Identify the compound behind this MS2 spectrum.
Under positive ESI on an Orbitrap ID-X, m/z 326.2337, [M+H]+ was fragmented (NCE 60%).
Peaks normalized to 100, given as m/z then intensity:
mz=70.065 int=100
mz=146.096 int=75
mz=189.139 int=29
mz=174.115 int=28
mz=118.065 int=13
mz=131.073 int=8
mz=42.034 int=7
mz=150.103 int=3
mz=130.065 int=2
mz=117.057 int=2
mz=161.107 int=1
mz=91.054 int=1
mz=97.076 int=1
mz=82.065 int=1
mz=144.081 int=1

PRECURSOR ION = C19H28N5+
FRAGMENTS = 189.139 C12H17N2+, 174.115 C11H14N2+, 146.096 C10H12N+, 118.065 C8H8N+, 70.065 C4H8N+
FORMULA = C19H27N5
RDBE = 9
CLASS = Diazinanes / Piperazines
NAME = Dapiprazole
SMILES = Cc1ccccc1N1CCN(CCc2nnc3n2CCCC3)CC1
